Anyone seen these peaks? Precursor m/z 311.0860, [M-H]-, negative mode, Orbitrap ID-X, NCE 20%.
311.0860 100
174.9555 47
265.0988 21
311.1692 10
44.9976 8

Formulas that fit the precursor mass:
C17H16N2O2S (+0.1 ppm), C15H10F2N6 (-0.7 ppm), C17H13F5 (-1.5 ppm), C14H14F2N2O4 (+3.6 ppm); 26 CHNOPSFCl formulas within 5 ppm
Formula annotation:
C17H16N2O2S
Candidate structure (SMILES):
CCSc1ccc(C(=O)N2CC(=O)Nc3ccccc32)cc1
